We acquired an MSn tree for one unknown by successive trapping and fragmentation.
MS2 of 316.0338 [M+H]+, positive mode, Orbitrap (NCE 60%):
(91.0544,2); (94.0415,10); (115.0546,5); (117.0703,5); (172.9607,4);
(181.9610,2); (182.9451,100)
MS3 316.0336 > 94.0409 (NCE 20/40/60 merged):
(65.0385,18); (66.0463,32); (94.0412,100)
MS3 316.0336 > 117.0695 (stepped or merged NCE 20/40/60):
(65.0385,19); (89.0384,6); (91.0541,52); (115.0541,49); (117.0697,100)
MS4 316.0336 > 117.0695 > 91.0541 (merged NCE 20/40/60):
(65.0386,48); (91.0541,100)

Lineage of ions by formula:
C16H15BrNO+ -(C7H6BrNO)-> C9H9+ -(C2H2)-> C7H7+
formula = C16H14BrNO
smiles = O=C(c1ccccc1Br)N1CCc2ccccc2C1
